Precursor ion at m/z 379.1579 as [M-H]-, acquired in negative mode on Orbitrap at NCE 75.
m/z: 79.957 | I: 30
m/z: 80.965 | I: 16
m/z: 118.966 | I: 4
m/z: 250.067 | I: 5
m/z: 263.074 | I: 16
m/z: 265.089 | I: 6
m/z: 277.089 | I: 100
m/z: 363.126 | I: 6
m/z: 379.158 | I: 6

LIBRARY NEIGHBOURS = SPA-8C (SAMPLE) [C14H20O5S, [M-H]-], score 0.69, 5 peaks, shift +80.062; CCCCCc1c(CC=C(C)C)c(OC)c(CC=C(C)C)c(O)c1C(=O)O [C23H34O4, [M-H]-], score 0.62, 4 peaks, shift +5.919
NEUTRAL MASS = 380.1657
CANDIDATE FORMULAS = C20H28O5S (-1.5 ppm), C16H24F4N4S (-1.6 ppm), C11H28ClF2N6O2P (-4.3 ppm), C14H18F2N10O (+4.9 ppm); 47 CHNOPSFCl formulas within 5 ppm
FORMULA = C20H28O5S
CLASS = Prenol lipids / Diterpenoids
GROUPS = carboxylic acid, sulfonic acid, benzene ring
SMILES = CC(C)c1cc2c(cc1S(=O)(=O)O)C1(C)CCCC(C)(C(=O)O)C1CC2
NAME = Ecabet
